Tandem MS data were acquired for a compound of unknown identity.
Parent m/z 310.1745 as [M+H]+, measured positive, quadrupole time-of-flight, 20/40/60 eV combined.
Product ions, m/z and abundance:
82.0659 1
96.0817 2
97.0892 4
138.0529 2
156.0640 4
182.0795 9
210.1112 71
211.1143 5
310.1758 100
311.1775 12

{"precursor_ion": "C13H23F3N3O2+", "formula": "C13H22F3N3O2", "rdbe": "3", "groups": "lactam; alcohol; secondary amine; tertiary amine; piperidine; piperazine; trifluoromethyl", "smiles": "CC(O)(CN1CCCC(N2CCNCC2=O)C1)C(F)(F)F"}
